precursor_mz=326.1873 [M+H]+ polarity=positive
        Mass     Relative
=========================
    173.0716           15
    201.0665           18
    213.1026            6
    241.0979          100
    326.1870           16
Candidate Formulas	C13H29Cl2N5 (+0.1 ppm), C19H23N3O2 (+3.1 ppm), C12H20FN9O (+7.8 ppm); 27 CHNOPSFCl formulas within 10 ppm
Formula	C19H23N3O2
Fragments	241.0979 C14H13N2O2+; 213.1026 C13H13N2O+; 201.0665 C11H9N2O2+; 173.0716 C10H9N2O+
Smiles	O=C(CCc1nc2ccccc2c(=O)n1C1CC1)NCC1CCC1
Instrument	Bruker timsTOF Pro 2
Collision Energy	20/40/60 eV combined
Ccs	184.3
